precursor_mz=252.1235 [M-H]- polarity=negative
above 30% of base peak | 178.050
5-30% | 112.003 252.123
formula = C13H19NO4
precursor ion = C13H18NO4-
fragments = 178.050 C9H8NO3-; 112.003 C4H2NO3-
rdbe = 5
groups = carboxylic acid; carbamate
smiles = CC(C)(C)OC(=O)NC1C2C=CC(C2)C1C(=O)O
instrument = Orbitrap ID-X
collision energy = NCE 15
